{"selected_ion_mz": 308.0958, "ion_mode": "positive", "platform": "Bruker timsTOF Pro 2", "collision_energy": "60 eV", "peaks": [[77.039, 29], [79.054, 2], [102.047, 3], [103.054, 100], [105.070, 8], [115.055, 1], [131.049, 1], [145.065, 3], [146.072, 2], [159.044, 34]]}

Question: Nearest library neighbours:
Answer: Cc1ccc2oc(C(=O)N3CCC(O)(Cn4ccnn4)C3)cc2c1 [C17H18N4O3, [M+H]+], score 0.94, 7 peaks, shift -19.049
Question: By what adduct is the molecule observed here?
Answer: [M+H]+
Question: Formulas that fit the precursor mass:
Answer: C15H17NO4S (+2.3 ppm), C11H17NO9 (-5.9 ppm), C7H13F4N5O4 (-6.0 ppm), C8H20ClFN3O4P (+6.9 ppm); 47 CHNOPSFCl formulas within 10 ppm
Question: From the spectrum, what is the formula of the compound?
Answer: C15H17NO4S
Question: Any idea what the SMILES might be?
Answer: Cc1cccc2cc(C(=O)NC3(C)CCS(=O)(=O)C3)oc12
